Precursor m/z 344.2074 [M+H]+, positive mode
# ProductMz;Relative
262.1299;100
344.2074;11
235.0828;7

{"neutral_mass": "343.2008", "formula": "C18H25N5O2", "smiles": "CCN(C(=O)c1cc(=O)n(-c2nc(C)cc(C)n2)[nH]1)C1CCCCC1", "instrument": "Orbitrap ID-X", "collision_energy": "20% (normalized)"}
